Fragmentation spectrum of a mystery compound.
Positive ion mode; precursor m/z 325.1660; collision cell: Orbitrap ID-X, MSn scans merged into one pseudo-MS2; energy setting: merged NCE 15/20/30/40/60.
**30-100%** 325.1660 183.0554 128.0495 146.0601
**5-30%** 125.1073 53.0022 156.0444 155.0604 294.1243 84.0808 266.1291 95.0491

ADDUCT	[M+H]+
NEUTRAL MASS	324.1586
PRECURSOR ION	C18H21N4O2+
DIAGNOSTIC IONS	84.0808 = tetrahydropyridinium (piperidine type)
FORMULA	C18H20N4O2
RDBE	11
SMILES	CNC(=O)C1CCCN(C(=O)c2cncnc2-c2ccccc2)C1
